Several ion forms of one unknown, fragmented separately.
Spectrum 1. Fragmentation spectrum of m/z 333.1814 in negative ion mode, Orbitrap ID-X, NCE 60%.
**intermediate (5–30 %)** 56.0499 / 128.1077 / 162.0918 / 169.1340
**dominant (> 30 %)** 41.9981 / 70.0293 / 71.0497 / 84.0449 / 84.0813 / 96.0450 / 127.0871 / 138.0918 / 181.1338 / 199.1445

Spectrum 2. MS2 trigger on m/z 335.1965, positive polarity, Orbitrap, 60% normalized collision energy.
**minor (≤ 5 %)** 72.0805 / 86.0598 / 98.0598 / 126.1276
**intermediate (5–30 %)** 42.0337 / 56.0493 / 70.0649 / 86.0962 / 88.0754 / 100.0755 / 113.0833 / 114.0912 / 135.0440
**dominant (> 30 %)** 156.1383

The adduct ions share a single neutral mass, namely 334.1887 from 333.1814 as [M-H]-, 334.1892 from 335.1965 as [M+H]+.
Anyone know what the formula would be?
C18H26N2O4
Fragmentation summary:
from the [M+H]+ precursor, 156.1383 C9H18NO+; 114.0912 C6H12NO+; 113.0833 C6H11NO+; 100.0755 C5H10NO+; 70.0649 C4H8N+
Q: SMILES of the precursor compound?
CC(C)C1CN(C(C)C(=O)NCc2ccc(C(=O)O)cc2)CCO1
